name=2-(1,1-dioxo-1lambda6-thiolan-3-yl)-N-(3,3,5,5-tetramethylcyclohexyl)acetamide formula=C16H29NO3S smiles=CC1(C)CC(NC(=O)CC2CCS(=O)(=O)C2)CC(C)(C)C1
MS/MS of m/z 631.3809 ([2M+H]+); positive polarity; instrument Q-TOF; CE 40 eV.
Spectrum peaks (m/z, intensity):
mass_to_charge = 161.029 abundance = 12 label = C6H9O3S+
mass_to_charge = 178.052 abundance = 13 label = C6H12NO3S+
mass_to_charge = 316.194 abundance = 100 label = C16H30NO3S+
CCS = 259.5
